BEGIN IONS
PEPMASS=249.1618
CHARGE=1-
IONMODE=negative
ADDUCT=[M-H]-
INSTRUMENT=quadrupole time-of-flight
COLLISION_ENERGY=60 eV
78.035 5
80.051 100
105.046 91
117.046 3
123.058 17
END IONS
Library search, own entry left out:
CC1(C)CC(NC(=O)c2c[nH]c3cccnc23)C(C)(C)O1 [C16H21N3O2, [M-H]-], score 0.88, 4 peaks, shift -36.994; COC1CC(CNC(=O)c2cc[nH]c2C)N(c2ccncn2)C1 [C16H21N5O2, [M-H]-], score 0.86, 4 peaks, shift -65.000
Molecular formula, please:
C14H22N2O2
Major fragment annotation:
123.058 C6H7N2O-, 117.046 C7H5N2-, 105.046 C6H5N2-, 80.051 C5H6N-, 78.035 C5H4N-
What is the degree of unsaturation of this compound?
5
Inferred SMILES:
Cc1cc[nH]c1C(=O)N1CCC(CO)(C(C)C)C1
